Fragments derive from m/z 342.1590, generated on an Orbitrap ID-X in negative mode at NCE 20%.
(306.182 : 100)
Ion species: [M+Cl]-. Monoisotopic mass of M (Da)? 307.1896. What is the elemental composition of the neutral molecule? C16H25N3O3. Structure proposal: CC(C)(C)n1cc(C(=O)NC2(C(=O)O)CCCCCC2)cn1.
